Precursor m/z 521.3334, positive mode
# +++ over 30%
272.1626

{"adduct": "[2M+Na]+", "formula": "C15H23NO2", "precursor_ion": "C30H46N2NaO4+", "fragments": "272.1626 C15H23NNaO2+", "instrument": "Bruker timsTOF Pro 2", "collision_energy": "40 eV", "ccs": "237.3"}
